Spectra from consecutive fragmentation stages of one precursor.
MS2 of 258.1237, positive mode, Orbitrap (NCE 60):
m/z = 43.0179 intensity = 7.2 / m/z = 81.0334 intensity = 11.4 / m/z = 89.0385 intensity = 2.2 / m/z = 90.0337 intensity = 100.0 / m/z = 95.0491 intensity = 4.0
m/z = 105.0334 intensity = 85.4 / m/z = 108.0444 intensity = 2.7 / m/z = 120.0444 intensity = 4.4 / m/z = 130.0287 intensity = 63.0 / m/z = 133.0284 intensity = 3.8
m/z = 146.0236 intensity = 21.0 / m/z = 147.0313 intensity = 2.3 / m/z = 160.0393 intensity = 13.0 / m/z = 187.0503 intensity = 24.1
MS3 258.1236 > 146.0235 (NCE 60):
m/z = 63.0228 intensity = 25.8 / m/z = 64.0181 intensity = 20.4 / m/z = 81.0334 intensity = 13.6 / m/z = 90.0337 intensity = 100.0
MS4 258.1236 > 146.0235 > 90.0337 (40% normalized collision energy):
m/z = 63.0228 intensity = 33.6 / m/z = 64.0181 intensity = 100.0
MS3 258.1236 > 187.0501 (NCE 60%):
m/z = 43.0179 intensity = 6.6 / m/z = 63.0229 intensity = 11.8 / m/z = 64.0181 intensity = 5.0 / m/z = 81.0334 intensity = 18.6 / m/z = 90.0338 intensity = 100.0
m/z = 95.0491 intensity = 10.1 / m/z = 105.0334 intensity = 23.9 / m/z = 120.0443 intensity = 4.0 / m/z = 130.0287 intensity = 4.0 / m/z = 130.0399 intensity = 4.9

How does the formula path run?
C14H16N3O2+ -(C4H9N)-> C10H7N2O2+
ADDUCT	[M+H]+
FORMULA	C14H15N3O2
SMILES	Cc1nnc(-c2ccccc2C(=O)N2CCCC2)o1
